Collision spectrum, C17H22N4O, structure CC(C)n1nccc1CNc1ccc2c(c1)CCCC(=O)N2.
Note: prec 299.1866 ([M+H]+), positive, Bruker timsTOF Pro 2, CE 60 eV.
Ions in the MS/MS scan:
- peak 159.092 I=12
- peak 147.092 I=47
- peak 133.079 I=14
- peak 132.081 I=32
- peak 131.071 I=10
- peak 130.066 I=17
- peak 121.076 I=100
- peak 81.046 I=25
Collision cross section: 180.7
